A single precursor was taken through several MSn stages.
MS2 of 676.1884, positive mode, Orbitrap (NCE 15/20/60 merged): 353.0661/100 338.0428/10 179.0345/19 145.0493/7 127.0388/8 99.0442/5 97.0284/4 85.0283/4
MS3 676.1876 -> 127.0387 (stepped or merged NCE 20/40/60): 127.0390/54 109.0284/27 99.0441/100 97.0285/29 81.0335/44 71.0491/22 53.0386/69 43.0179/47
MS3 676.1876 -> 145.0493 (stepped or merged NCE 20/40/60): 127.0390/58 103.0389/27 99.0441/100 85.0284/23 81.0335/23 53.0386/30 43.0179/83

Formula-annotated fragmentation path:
C31H34NO16+ -(C25H27NO13)-> C6H7O3+
C31H34NO16+ -(C25H25NO12)-> C6H9O4+
Adduct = [M+NH4]+
Formula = C31H30O16
Class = Coumarins and derivatives / Coumarin glycosides
Np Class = Shikimates and Phenylpropanoids > Coumarins > Simple coumarins
Smiles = C1(Oc2cc3oc(=O)c(Oc4ccc5ccc(=O)oc5c4)cc3cc2OC)OC(COC(=O)CC(C)(O)CC(=O)O)C(O)C(O)C1O
Name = HY-N8128
Main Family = Thymelaeaceae
